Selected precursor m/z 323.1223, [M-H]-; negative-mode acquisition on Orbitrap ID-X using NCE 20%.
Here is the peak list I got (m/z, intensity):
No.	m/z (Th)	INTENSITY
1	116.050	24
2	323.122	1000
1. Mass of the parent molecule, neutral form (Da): 324.1296
2. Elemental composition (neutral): C19H20N2OS
3. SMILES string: O=C(NCC1(c2ccsc2)CCCC1)c1cc2ccccc2[nH]1
